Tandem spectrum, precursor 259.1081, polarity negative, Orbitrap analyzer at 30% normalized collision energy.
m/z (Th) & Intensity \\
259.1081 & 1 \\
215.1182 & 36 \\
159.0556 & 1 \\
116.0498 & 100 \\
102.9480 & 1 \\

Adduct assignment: [M-H]-
Formulas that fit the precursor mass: C8H17N6O2P (+1.2 ppm), C14H16N2O3 (-2.8 ppm), C6H18ClFN6O2 (-3.9 ppm), C14H19ClF2 (+4.0 ppm); 10 CHNOPSFCl formulas within 5 ppm
Candidate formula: C14H16N2O3
Q: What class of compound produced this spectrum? Amino acids, peptides, and analogues
Deduced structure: CCCC(NC(=O)c1cc2ccccc2[nH]1)C(=O)O
